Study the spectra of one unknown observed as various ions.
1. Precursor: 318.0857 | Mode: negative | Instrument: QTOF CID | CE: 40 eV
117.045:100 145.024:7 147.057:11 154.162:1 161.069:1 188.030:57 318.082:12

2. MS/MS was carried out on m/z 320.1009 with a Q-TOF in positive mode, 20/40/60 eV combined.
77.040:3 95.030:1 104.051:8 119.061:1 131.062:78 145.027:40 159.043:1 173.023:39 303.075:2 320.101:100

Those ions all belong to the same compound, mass 319.0930 from 318.0857 as [M-H]-; 319.0936 from 320.1009 as [M+H]+.
- Elemental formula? C16H12F3N3O
- Identify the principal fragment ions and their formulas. from the [M+H]+ precursor, 173.023 C8H4F3O+, 145.027 C7H4F3+
- Identify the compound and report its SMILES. c1(C(F)(F)F)cccc(C(=O)NCc2nc3ccccc3[nH]2)c1
- Name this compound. N-[(1H-1,3-benzodiazol-2-yl)methyl]-3-(trifluoromethyl)benzamide
